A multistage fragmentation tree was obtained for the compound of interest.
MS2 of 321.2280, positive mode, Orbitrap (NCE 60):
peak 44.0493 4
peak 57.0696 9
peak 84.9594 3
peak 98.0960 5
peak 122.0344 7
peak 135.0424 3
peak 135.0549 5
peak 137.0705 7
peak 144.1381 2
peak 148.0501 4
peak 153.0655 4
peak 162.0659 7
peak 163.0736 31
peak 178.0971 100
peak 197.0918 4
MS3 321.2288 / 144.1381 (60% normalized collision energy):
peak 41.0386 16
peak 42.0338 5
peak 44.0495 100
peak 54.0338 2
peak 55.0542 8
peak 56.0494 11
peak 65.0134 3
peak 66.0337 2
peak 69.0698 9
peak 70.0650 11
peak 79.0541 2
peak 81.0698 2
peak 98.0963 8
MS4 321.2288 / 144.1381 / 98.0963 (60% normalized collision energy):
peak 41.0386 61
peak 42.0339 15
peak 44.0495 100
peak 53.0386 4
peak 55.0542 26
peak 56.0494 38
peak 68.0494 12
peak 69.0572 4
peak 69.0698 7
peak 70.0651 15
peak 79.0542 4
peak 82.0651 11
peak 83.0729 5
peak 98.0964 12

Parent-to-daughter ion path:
C17H29N4O2+, minus C9H11N3O gives C8H18NO+, minus C2H6O gives C6H12N+
How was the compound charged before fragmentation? [M+H]+. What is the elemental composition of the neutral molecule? C17H28N4O2. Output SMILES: CCOCC1CCCN(C(=O)Nc2cnc(C(C)(C)C)nc2)C1. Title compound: N-(2-tert-butylpyrimidin-5-yl)-3-(ethoxymethyl)piperidine-1-carboxamide.
